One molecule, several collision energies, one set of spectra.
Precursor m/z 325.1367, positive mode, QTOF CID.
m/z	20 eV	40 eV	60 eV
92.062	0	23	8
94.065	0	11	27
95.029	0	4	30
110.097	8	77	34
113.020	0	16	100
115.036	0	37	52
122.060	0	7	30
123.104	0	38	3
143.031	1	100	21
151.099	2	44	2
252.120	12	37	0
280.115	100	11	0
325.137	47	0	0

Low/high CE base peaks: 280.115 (C15H16F2NO2+) / 113.020 (C6H3F2+).
ADDUCT: [M+H]+
FORMULA: C16H18F2N2O3
SMILES: NC(=O)C12CCCC1CN(C(=O)COc1cc(F)cc(F)c1)C2
